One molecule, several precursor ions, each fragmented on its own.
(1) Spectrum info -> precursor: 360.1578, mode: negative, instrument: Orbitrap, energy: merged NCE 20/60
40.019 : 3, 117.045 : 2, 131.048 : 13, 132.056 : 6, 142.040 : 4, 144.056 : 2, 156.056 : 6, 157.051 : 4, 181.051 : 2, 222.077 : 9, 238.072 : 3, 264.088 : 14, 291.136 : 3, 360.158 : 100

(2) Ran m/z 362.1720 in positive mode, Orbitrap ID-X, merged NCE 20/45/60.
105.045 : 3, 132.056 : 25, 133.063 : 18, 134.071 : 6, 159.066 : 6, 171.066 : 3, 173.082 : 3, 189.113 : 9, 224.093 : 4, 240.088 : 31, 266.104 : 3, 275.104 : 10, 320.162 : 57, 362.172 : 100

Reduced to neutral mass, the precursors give 361.1651 from 360.1578 as [M-H]-; 361.1647 from 362.1720 as [M+H]+.
- What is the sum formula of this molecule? C19H19N7O
- Main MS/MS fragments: from the [M+H]+ precursor, 320.162 C17H18N7+; 275.104 C15H11N6+; 240.088 C12H10N5O+; 133.063 C7H7N3+; 132.056 C7H6N3+
- Resolved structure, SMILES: CCn1cc(C2CC(=O)Nc3c2c(C)nn3-c2nc3ccccc3[nH]2)cn1
- Identify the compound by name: 1-(1H-1,3-BENZODIAZOL-2-YL)-4-(1-ETHYL-1H-PYRAZOL-4-YL)-3-METHYL-1H,4H,5H,6H,7H-PYRAZOLO[3,4-B]PYRIDIN-6-ONE
